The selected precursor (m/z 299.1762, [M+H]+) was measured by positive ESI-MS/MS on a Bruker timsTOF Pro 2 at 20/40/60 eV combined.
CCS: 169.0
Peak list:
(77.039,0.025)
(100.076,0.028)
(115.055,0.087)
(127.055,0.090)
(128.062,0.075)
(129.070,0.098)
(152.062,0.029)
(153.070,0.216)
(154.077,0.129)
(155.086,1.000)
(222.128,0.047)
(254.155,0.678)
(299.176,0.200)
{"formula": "C18H22N2O2", "smiles": "COC1CC(C(N)=O)N(CCc2ccc3ccccc3c2)C1"}
